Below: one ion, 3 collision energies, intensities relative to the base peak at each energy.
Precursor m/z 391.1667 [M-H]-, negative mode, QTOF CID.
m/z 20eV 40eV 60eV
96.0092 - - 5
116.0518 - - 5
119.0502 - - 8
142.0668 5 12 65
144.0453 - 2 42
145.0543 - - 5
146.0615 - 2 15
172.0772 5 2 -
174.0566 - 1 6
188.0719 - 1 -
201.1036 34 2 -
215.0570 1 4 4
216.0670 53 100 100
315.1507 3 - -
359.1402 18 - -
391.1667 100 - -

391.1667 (C23H23N2O4-) rules the low-energy spectrum, and 216.0670 (C12H10NO3-) rules the high-energy one.
{"fragments": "359.1402 C22H19N2O3-; 216.0670 C12H10NO3-; 201.1036 C12H13N2O-; 146.0615 C9H8NO-; 144.0453 C9H6NO-; 142.0668 C10H8N-", "formula": "C23H24N2O4", "smiles": "CC(CC(=O)NC(C(=O)OC)c1ccc2c(c1)CCO2)c1c[nH]c2ccccc12"}
